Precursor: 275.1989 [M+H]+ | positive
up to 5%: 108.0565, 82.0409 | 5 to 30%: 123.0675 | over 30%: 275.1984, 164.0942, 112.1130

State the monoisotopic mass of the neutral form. 274.1906. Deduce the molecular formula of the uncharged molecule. C14H22N6. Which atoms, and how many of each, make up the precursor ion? C14H23N6+. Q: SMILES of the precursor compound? Cc1cc(NC(C)C2CCNCC2)n2nc(C)nc2n1. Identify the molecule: 2,5-dimethyl-N-[(1R)-1-(piperidin-4-yl)ethyl]-[1,2,4]triazolo[1,5-a]pyrimidin-7-amine. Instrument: Bruker timsTOF Pro 2. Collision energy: 20/40/60 eV combined.
